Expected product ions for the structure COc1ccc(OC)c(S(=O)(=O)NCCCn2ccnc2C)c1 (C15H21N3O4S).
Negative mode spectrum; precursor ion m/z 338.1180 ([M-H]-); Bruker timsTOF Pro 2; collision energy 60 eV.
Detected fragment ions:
idx,M/Z,height
1,64.9699,6
2,79.0186,7
3,81.0463,100
4,92.0264,9
5,95.0140,11
6,107.0138,4
7,108.0222,95
8,109.0300,5
9,118.0306,3
10,121.0293,9
11,122.0251,15
12,123.0091,42
13,124.0164,7
14,137.0242,4
15,149.0477,3
16,171.9835,10
